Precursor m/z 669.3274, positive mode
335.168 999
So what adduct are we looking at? [2M+H]+
What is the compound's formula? C17H20F2N4O
Instrument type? Bruker timsTOF Pro 2
Collision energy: 20 eV
Collision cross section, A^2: 233.5
